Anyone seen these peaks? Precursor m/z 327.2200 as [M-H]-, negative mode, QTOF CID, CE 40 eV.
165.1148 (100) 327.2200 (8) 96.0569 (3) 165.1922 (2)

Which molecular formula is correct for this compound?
C19H28N4O
What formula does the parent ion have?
C19H27N4O-
Candidate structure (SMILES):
[nH]1nc(C2CCCN(C(=O)C3C4CC5CC(C4)CC3C5)C2)nc1C
